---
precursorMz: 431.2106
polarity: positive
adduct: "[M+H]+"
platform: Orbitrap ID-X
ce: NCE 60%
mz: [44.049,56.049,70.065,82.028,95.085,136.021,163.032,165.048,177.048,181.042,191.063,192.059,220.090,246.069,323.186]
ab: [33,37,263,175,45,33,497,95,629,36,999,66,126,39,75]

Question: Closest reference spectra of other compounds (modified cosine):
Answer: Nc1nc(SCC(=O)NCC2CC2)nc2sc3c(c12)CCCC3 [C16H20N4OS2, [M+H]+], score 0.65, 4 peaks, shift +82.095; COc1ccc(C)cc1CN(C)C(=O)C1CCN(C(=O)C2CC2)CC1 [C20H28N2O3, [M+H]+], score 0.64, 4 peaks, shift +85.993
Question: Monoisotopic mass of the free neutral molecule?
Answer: 430.2039
Question: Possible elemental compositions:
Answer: C22H30N4O3S (-1.3 ppm), C22H27F5N2O (-2.4 ppm), C17H33F3N4OS2 (-3.4 ppm), C22H28ClFN6 (-3.4 ppm); 65 CHNOPSFCl formulas within 5 ppm
Question: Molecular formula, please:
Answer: C22H30N4O3S
Question: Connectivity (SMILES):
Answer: CCOC(=O)C1CCC(CNC(=O)N2CCCn3nc(-c4cccs4)cc3C2)CC1
